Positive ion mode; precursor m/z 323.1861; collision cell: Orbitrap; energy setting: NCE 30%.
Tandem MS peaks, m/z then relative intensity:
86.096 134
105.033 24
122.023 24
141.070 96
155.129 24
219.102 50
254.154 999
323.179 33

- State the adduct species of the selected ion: [M+H]+
- What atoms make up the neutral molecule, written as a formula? C19H22N4O
- Assigned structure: CC(C)C(Cn1ccnn1)NC(=O)Cc1cccc2ccccc12
